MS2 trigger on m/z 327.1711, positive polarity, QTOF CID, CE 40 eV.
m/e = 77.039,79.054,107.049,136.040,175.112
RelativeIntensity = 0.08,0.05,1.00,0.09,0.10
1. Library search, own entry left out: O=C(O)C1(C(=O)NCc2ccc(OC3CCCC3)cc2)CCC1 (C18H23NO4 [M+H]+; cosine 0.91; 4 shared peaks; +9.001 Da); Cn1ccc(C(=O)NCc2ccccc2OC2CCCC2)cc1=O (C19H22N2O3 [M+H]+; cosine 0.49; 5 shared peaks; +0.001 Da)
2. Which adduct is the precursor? [M+H]+
3. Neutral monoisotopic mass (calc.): 326.1630
4. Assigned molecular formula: C19H22N2O3
5. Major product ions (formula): 175.112 C12H15O+; 136.040 C7H6NO2+; 107.049 C7H7O+; 79.054 C6H7+; 77.039 C6H5+
6. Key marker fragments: 77.039 = phenyl
7. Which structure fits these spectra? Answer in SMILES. Cc1cc(=O)c(C(=O)NCc2cccc(OC3CCCC3)c2)c[nH]1
